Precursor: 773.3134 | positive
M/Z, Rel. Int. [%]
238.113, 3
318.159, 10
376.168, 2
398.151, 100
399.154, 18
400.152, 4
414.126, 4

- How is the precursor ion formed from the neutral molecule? [2M+Na]+
- Give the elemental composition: C19H25N3O3S
- Hydrogen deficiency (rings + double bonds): 9
- Instrument: Bruker timsTOF Pro 2
- Collision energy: 20/40/60 eV combined
- CCS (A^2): 274.9
